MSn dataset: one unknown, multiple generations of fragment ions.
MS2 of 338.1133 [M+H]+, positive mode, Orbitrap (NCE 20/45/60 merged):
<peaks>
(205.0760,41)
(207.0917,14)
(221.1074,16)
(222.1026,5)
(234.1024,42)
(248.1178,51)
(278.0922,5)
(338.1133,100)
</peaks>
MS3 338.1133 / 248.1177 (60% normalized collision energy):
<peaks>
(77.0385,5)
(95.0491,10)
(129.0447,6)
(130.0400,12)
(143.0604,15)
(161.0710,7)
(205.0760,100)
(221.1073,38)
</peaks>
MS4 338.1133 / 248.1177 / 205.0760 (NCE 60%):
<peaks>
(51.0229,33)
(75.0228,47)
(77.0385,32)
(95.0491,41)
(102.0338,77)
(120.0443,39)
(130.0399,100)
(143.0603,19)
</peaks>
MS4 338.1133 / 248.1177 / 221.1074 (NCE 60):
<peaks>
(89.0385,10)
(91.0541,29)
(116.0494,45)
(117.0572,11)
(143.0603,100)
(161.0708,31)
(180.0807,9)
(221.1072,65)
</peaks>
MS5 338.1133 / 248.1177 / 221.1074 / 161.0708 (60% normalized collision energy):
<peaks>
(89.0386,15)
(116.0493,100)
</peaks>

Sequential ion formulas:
C18H16N3O4+, minus C2H2O4 gives C16H14N3+, minus C2H5N gives C14H9N2+
C18H16N3O4+, minus C2H2O4 gives C16H14N3+, minus CHN gives C15H13N2+
{"formula": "C18H15N3O4", "smiles": "O=C(O)CC(Nc1nc(-c2ccccc2)nc2ccccc12)C(=O)O"}
